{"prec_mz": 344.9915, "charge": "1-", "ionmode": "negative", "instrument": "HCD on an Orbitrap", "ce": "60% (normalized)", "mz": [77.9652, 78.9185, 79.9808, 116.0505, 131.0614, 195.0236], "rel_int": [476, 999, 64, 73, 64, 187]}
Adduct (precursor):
[M-H]-
What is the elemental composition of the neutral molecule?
C12H15BrN2O3S
Product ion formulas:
195.0236 C8H7N2O2S-; 79.9808 H2NO2S-; 78.9185 Br-; 77.9652 NO2S-
Substructure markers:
78.9185 = bromide
What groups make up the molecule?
amide, sulfonamide, benzene ring, aryl bromide
What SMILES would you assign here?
CC(C)C(=O)N1CCc2cc(Br)c(S(N)(=O)=O)cc21
